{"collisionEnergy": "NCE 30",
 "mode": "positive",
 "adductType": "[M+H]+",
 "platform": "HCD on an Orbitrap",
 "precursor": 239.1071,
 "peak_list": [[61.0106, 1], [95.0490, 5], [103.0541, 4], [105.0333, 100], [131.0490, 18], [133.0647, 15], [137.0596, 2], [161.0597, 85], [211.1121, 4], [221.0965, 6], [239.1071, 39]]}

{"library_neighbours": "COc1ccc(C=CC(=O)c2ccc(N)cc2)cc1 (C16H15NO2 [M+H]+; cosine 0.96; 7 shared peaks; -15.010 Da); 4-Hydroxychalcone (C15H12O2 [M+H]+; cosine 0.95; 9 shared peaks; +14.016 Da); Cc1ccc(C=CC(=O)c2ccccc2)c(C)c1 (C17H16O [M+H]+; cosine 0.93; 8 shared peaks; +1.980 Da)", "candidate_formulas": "C9H14N6S (-1.0 ppm), C16H14O2 (+1.9 ppm), C10H20Cl2N2 (-2.2 ppm); 9 CHNOPSFCl formulas within 5 ppm", "formula": "C16H14O2", "fragments": "221.0965 C16H13O+, 211.1121 C15H15O+, 161.0597 C10H9O2+, 133.0647 C9H9O+, 131.0490 C9H7O+, 105.0333 C7H5O+, 103.0541 C8H7+, 95.0490 C6H7O+", "class": "Phenylpropanoids and polyketides > Linear 1,3-diarylpropanoids", "np_class": "Shikimates and Phenylpropanoids / Flavonoids / Chalcones", "smiles": "COc1ccc(C=CC(=O)c2ccccc2)cc1", "name": "4-Methoxychalcone"}
